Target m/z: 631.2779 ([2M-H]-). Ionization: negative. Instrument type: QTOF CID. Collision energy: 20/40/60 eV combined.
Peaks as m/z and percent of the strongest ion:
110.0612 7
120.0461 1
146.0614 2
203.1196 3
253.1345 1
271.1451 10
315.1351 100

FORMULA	C17H20N2O4
SMILES	O=C(O)c1cccc(C(=O)N2CCCN(C(=O)C3CC3)CC2)c1
